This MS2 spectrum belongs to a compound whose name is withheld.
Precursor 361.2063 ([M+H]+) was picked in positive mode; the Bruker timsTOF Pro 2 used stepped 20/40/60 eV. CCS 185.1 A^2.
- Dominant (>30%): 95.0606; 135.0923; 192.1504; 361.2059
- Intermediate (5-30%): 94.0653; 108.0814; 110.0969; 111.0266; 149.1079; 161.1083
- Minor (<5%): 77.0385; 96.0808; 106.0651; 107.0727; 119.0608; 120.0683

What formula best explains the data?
C19H28N4OS
Compound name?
N-methyl-N-{[(2R,3S)-1-methyl-2-(1-methyl-1H-pyrazol-4-yl)piperidin-3-yl]methyl}-2-(thiophen-2-yl)propanamide
Enter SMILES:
CC(C(=O)N(C)CC1CCCN(C)C1c1cnn(C)c1)c1cccs1
